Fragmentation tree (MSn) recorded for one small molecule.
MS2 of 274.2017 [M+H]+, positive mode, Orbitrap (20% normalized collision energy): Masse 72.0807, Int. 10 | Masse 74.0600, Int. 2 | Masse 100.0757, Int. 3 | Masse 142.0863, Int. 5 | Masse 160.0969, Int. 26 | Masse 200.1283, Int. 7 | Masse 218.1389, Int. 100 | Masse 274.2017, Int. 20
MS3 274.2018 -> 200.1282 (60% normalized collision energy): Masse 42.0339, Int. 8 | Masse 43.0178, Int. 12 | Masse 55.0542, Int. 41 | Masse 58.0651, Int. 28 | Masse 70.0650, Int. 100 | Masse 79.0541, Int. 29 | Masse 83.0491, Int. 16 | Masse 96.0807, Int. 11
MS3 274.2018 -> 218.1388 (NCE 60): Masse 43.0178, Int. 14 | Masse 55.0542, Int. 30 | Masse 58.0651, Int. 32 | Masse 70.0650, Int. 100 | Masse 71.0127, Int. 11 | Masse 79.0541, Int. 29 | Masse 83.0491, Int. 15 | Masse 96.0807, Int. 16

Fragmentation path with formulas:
C14H28NO4+ -(C4H10O)-> C10H18NO3+
C14H28NO4+ -(C4H8)-> C10H20NO4+
{"formula": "C14H27NO4", "smiles": "CC(C)(C)OC(=O)CC1CC(CCN)OC(C)(C)O1"}
